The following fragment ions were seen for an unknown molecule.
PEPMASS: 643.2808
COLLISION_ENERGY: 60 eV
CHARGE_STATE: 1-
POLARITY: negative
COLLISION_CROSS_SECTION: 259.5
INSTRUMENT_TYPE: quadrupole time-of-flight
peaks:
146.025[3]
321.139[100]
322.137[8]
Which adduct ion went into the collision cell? [2M-H]-. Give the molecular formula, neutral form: C18H18N4O2. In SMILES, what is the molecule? C1CN(C(=O)c2ccc(O)nc2)CCCN1c1ccccc1C#N.
